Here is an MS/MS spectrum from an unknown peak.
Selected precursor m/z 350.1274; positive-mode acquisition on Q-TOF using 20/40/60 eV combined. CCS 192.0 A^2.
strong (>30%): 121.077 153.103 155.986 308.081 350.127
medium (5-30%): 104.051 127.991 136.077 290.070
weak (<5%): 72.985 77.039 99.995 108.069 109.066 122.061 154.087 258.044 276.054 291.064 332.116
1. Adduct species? [M+H]+
2. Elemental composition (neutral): C17H20ClN3O3
3. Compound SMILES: c1(OC(C)C)ncc(C(=O)Nc2cc(CCOC)ccn2)cc1Cl
4. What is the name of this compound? 5-chloro-N-[4-(2-methoxyethyl)pyridin-2-yl]-6-(propan-2-yloxy)pyridine-3-carboxamide
